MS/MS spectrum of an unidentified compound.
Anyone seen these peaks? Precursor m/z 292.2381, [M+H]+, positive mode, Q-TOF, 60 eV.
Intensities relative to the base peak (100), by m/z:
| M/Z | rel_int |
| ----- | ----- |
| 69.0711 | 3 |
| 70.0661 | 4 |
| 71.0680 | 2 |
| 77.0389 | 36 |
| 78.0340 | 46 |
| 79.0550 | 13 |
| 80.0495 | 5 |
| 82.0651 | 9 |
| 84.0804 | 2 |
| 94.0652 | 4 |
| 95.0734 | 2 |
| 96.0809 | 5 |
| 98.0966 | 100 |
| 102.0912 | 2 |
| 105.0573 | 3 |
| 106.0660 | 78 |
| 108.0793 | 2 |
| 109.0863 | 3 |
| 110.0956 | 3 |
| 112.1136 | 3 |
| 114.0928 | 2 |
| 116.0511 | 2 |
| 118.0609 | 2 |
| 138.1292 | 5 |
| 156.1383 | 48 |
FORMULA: C17H29N3O
SMILES: CC(O)CN1CCC(CN(C)C(C)c2cccnc2)CC1
